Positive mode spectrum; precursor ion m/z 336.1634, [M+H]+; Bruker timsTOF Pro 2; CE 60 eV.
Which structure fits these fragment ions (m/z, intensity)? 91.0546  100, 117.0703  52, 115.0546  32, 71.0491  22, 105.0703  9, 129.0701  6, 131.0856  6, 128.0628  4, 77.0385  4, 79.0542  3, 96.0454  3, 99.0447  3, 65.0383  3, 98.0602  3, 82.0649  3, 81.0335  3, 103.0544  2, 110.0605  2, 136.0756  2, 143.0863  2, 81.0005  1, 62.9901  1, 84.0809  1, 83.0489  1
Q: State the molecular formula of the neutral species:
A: C18H25NO3S
Q: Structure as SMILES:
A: CC1C(Cc2ccccc2)CCN1C(=O)C1(S(C)(=O)=O)CCC1
